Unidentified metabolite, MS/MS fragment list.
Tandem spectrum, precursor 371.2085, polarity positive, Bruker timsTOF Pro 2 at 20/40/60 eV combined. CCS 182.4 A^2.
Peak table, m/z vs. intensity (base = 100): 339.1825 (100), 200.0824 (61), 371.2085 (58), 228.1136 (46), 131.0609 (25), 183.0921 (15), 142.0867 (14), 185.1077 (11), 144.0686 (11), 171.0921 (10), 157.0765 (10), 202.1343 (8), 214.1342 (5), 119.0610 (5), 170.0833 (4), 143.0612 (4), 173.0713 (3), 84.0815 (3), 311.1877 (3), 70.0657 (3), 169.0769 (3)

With [M+H]+ as the ion type, we get M = 371.2085 - 1.0073 = 370.2012.
Tolerance 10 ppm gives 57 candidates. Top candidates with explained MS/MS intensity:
C11H28FN8O3P +1.7 ppm, 64%
C20H26N4O3 +2.0 ppm, 97%
C10H24F2N10O3 +3.1 ppm, 83%
Of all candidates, C20H26N4O3 explains the product ions best (+2.0 ppm, RDBE 10).
Formulas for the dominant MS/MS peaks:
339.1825 C19H23N4O2+, loss of methanol (CH4O)
228.1136 C13H14N3O+, loss of C7H13NO2
200.0824 C11H10N3O+, loss of C9H17NO2
183.0921 C12H11N2+, loss of C8H16N2O3
131.0609 C8H7N2+, loss of C12H20N2O3
Solution: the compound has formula C20H26N4O3 and SMILES COC(=O)N1CCCC(C(=O)N2CCC(c3c[nH]c4ncccc34)CC2)C1.
Record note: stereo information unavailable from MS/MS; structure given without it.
